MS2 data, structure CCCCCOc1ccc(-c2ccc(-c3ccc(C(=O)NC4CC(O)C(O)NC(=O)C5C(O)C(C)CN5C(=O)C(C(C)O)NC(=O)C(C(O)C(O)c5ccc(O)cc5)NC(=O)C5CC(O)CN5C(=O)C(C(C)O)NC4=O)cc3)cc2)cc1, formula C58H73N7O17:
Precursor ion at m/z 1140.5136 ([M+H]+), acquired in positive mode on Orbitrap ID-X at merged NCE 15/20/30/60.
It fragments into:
n;mz;I
1;68.0491;38
2;86.0597;100
3;100.0753;44
4;245.0957;61
5;259.1068;32
6;308.1222;30
7;343.1695;85
